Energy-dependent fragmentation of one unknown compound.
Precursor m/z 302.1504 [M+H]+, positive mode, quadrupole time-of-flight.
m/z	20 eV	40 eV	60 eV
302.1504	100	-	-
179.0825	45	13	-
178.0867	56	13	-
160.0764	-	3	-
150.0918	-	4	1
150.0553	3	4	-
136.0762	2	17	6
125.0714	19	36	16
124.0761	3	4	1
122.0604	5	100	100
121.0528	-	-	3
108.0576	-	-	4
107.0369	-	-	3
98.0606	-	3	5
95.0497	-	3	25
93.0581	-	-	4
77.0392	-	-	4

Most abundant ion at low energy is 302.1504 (C16H20N3O3+); at high energy it is 122.0604 (C7H8NO+).
FRAGMENTS	179.0825 C9H11N2O2+, 178.0867 C10H12NO2+, 136.0762 C8H10NO+, 125.0714 C6H9N2O+, 122.0604 C7H8NO+, 95.0497 C6H7O+
FORMULA	C16H19N3O3
SMILES	COc1ccc(NC(=O)CCn2cnc(C)c(C)c2=O)cc1
NAME	3-(4,5-dimethyl-6-oxo-1,6-dihydropyrimidin-1-yl)-N-(4-methoxyphenyl)propanamide
